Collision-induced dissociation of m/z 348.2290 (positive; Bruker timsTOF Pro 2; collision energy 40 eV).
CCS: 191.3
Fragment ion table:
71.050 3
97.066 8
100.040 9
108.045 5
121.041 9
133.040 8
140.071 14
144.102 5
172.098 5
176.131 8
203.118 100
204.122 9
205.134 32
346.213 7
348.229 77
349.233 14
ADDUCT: [M+H]+
FORMULA: C19H29N3O3
SMILES: COCC1CC(OC)CN1C(=O)c1ccc(N2CCCCCC2)nc1
NAME: 1-{5-[(2S,4R)-4-methoxy-2-(methoxymethyl)pyrrolidine-1-carbonyl]pyridin-2-yl}azepane
